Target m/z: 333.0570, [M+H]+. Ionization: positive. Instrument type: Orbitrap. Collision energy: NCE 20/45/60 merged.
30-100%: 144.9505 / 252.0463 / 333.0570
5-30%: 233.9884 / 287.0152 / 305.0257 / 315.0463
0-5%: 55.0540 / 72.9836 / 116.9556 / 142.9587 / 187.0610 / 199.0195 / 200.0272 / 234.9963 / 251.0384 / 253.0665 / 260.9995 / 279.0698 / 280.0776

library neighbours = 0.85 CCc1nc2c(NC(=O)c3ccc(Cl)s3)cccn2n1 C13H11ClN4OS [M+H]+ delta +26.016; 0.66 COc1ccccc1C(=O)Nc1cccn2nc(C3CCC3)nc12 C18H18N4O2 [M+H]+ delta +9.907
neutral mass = 332.0499
formula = C15H13ClN4OS
fragments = 315.0463 C15H12ClN4S+, 305.0257 C13H10ClN4OS+, 287.0152 C13H8ClN4S+, 280.0776 C15H12N4S+, 144.9505 C5H2ClOS+, 142.9587 C5H2ClNS+
neutral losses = H2O (water) to 315.0463, C2H4 (ethylene) to 305.0257
name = 5-CHLORO-N-{3-CYCLOBUTYL-[1,2,4]TRIAZOLO[4,3-A]PYRIDIN-8-YL}THIOPHENE-2-CARBOXAMIDE
smiles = n1nc2c(NC(=O)c3ccc(Cl)s3)cccn2c1C1CCC1
